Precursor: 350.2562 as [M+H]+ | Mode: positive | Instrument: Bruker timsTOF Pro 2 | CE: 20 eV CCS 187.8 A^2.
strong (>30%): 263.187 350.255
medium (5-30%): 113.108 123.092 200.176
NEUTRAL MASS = 349.2478
PRECURSOR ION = C18H32N5O2+
FRAGMENTS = 263.187 C14H23N4O+; 200.176 C10H22N3O+; 113.108 C6H13N2+
FORMULA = C18H31N5O2
RDBE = 6
GROUPS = amide, tertiary amine, piperazine, pyrazole
SMILES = Cc1n[nH]c(C)c1C(C)C(=O)N1CCN(C(C)C(=O)NC(C)C)CC1
